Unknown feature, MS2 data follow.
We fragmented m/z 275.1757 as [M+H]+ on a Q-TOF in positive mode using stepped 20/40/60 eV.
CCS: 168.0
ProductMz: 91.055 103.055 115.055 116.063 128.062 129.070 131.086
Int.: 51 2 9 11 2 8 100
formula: C16H22N2O2
smiles: CC(=Cc1ccccc1)CN1CCOC(C)C1C(N)=O
name: (2R,3S)-2-methyl-4-(2-methyl-3-phenylprop-2-en-1-yl)morpholine-3-carboxamide
